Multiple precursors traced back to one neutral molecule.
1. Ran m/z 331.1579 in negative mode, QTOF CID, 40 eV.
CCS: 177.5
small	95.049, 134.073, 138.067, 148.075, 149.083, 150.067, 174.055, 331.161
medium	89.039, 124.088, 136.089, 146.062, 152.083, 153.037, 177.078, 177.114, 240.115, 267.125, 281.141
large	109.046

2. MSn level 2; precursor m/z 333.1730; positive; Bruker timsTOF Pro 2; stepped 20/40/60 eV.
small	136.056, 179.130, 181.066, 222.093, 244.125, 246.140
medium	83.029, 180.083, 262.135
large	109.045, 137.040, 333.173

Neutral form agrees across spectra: 332.1652 from 331.1579 as [M-H]-, 332.1657 from 333.1730 as [M+H]+.
{"formula": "C17H21FN4O2", "fragments": "from the [M+H]+ precursor, 222.093 C12H13FNO2+, 180.083 C10H11FNO+, 137.040 C8H6FO+, 109.045 C7H6F+", "smiles": "CCCc1n[nH]c(C2CN(C(=O)c3cc(C)ccc3F)CCO2)n1"}
